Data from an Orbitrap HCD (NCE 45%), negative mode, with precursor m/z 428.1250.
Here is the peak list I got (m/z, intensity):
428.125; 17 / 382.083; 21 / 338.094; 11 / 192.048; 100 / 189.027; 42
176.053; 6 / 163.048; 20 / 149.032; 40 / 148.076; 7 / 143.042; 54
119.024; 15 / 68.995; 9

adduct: [M-H]-
neutral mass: 429.1334
precursor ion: C19H21F3N3O3S-
fragments: 382.083 C17H15F3N3O2S-; 149.032 C5H4F3N2-; 143.042 C6H5F2N2-
neutral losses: C2H6O (ethanol) to 382.083
formula: C19H22F3N3O3S
rdbe: 9
groups: ester; amide; thiophene; pyrazole; trifluoromethyl
smiles: CCOC(=O)c1c(NC(=O)Cn2nc(C(F)(F)F)cc2C)sc2c1CCC(C)C2
